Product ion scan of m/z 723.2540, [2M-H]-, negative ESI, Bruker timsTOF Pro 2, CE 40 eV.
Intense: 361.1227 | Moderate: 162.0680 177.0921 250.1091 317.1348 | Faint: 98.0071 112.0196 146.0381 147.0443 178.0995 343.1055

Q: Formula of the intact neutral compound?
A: C18H22N2O4S
Q: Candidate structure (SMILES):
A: COc1cc2c(cc1OC)C(CC(=O)O)N(Cc1cnc(C)s1)CC2
